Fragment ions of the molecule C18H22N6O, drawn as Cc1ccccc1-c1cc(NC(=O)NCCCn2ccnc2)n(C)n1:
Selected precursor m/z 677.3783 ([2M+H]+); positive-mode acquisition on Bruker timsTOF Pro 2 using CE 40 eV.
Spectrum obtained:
Big peaks (>30%):
339.1949 [C18H23N6O+]
Mid-size peaks (5-30%):
152.0790, 188.1214, 272.1510
Ion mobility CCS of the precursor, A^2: 253.2
